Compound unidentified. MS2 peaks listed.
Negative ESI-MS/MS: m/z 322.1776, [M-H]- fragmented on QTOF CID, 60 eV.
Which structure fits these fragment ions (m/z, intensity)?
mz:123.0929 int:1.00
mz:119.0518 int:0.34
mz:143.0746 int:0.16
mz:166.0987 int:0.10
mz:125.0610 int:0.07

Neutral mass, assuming [M-H]-: 322.1776 + 1.0073 = 323.1849 Da.
Of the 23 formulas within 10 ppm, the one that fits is C16H25N3O4 (+1.1 ppm, RDBE 6).
Product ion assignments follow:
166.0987 C8H12N3O-, loss of C8H12O3
125.0610 C7H9O2-, loss of C9H15N3O2
123.0929 C7H11N2-, loss of C9H13NO4
119.0518 C8H7O-, loss of C8H17N3O3
Q: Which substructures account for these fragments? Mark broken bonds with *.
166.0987 *NC(=O)c1c(C)nn(CC)c1C
125.0610 *C(=O)C(*)C1CCOCC1
123.0929 *c1c(C)nn(CC)c1C
Annotation: CCn1nc(C)c(C(=O)NCC(C(=O)O)C2CCOCC2)c1C, C16H25N3O4
